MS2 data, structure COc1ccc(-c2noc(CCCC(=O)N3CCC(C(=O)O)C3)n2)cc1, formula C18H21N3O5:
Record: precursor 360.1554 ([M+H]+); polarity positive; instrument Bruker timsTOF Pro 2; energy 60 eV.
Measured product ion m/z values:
{"m_z": [184.098, 98.061, 142.051, 70.067, 124.040, 116.072, 96.045, 114.056],
 "h": [999, 511, 310, 249, 172, 121, 114, 76]}
